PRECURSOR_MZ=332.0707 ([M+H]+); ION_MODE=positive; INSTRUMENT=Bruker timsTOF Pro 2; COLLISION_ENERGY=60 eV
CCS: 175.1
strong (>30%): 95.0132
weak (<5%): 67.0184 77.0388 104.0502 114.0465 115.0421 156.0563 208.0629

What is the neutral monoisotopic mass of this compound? 331.0627. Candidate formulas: C15H13N3O4S (+2.3 ppm), C18H12F3NS (-2.5 ppm), C15H16ClF2NOS (+7.6 ppm), C21H8F3N (+7.7 ppm), C20H13NO2S (-9.9 ppm); 77 CHNOPSFCl formulas within 10 ppm. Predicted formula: C15H13N3O4S. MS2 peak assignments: 95.0132 C5H3O2+. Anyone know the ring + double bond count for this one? 11. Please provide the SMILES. CS(=O)(=O)c1ccccc1-n1cc(NC(=O)c2ccoc2)cn1.
